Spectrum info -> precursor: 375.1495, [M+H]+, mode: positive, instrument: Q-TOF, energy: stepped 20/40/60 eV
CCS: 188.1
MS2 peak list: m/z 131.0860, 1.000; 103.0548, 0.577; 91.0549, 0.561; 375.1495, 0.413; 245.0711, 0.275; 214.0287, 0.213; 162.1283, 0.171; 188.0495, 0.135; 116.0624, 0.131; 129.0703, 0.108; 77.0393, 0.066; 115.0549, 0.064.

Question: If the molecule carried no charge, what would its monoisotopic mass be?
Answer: 374.1413
Question: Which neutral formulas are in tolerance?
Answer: C18H22N4O3S (+2.6 ppm), C10H21ClF2N8O3 (+7.8 ppm), C16H27ClF3O2P (+8.8 ppm); 102 CHNOPSFCl formulas within 10 ppm
Question: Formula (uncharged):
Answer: C18H22N4O3S
Question: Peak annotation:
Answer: 245.0711 C16H9N2O+, 162.1283 C11H16N+, 131.0860 C10H11+, 129.0703 C10H9+, 116.0624 C9H8+, 103.0548 C8H7+, 91.0549 C7H7+, 77.0393 C6H5+
Question: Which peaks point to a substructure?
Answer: 77.0393 = phenyl
Question: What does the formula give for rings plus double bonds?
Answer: 10
Question: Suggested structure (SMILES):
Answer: CNS(=O)(=O)c1ccc(NC(=O)N(C)CC2(c3ccccc3)CC2)nc1
